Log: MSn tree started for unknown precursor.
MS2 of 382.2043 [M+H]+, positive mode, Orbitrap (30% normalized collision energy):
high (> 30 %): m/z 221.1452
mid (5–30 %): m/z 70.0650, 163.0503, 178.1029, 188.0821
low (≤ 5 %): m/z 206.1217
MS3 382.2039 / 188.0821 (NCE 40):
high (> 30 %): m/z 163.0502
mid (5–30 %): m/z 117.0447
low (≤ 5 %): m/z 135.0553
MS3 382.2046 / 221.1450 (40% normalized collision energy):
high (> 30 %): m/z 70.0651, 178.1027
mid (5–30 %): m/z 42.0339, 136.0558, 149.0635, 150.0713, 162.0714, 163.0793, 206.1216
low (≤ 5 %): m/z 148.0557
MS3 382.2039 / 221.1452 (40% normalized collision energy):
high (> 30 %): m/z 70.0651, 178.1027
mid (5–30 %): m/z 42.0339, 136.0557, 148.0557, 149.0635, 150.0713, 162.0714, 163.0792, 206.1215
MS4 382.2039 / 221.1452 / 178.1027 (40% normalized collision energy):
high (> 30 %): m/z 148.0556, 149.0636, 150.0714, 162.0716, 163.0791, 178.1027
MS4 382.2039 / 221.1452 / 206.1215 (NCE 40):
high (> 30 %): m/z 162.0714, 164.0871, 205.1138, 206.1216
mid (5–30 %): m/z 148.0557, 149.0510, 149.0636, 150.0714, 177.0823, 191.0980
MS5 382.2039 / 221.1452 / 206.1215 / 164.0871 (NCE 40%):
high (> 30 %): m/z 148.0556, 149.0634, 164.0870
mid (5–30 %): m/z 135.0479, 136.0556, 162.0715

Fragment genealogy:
C21H25FN5O+, minus C11H15FN2 gives C10H10N3O+
C21H25FN5O+, minus C8H7N3O gives C13H18FN2+, minus C2H5N gives C11H13FN+
C21H25FN5O+, minus C8H7N3O gives C13H18FN2+, minus CH3 gives C12H15FN2+, minus C2H4N gives C10H11FN+
Question: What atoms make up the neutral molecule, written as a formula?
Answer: C21H24FN5O
Question: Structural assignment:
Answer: CC(NC(=O)c1cn2ccccc2n1)c1cc(F)ccc1N1CCN(C)CC1
